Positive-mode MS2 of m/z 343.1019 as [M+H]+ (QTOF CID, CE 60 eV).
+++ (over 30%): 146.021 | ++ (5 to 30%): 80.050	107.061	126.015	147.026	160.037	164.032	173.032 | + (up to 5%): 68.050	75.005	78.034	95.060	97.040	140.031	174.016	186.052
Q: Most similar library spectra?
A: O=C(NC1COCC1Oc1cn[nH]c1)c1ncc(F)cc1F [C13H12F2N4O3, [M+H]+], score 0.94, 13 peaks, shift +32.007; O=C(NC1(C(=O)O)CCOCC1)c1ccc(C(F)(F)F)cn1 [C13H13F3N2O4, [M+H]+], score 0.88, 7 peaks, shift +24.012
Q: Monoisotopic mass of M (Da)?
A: 342.0940
Q: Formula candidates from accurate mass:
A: C14H13F3N4O3 (+1.9 ppm), C18H16FN2O2P (+3.7 ppm), C10H20FN4O4PS (+5.6 ppm), C17H20F2OS2 (+6.6 ppm); 93 CHNOPSFCl formulas within 10 ppm
Q: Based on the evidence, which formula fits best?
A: C14H13F3N4O3
Q: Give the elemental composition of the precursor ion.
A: C14H14F3N4O3+
Q: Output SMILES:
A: O=C(NC1COCC1Oc1cn[nH]c1)c1ccc(C(F)(F)F)cn1
